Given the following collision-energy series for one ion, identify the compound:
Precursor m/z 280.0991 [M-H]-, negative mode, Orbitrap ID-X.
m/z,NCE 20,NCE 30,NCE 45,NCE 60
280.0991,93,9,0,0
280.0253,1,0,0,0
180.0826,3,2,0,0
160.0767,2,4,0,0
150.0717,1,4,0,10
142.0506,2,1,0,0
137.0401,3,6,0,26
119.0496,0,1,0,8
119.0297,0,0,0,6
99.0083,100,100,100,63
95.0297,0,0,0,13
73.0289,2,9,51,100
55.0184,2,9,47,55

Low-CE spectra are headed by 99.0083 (C4H3O3-); high-CE spectra are headed by 73.0289 (C3H5O2-).
Formula: C14H16FNO4
Smiles: O=C(O)CCC(=O)N1CCOC(c2ccc(F)cc2)C1
